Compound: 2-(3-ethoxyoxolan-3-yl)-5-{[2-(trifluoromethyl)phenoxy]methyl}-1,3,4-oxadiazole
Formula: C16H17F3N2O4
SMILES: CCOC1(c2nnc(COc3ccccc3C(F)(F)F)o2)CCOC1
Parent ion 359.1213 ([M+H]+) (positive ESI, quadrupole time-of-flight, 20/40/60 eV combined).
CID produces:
[359.1208,3]; [313.0802,100]; [293.0733,11]; [285.0848,14]; [265.0791,5]; [225.0469,5]; [200.0322,6]; [152.0587,19]; [152.0316,6]; [151.0459,8]; [150.0356,31]; [145.0264,4]; [127.0358,7]; [124.0637,48]; [123.0558,10]; [115.0757,6]; [97.0286,11]; [95.0606,6]; [87.0441,9]; [69.0336,11]
